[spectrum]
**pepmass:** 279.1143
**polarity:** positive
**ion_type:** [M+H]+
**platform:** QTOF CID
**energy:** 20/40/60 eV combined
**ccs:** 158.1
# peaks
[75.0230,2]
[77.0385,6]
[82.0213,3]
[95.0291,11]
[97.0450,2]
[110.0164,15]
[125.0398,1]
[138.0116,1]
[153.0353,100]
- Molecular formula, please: C14H15FN2O3
- Title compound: 2-fluoro-4-methoxy-N-methyl-N-[(5-methyl-1,2-oxazol-3-yl)methyl]benzamide
- Structure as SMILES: Cc1cc(CN(C)C(=O)c2ccc(OC)cc2F)no1
